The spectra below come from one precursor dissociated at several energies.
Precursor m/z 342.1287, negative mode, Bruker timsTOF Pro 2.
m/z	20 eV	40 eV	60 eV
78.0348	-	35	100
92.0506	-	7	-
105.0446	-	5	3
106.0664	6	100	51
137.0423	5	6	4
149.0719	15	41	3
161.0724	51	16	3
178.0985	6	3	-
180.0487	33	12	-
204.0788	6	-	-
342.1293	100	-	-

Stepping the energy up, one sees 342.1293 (C18H20N3O2S-) lose its lead to 78.0348 (C5H4N-).
So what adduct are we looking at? [M-H]-. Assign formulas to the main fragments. 180.0487 C9H10NOS-, 161.0724 C9H9N2O-, 149.0719 C8H9N2O-, 78.0348 C5H4N-. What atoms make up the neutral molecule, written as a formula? C18H21N3O2S. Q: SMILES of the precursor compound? O=C(CCNC(=O)C1CC1c1ccc(C)s1)NCc1cccnc1.
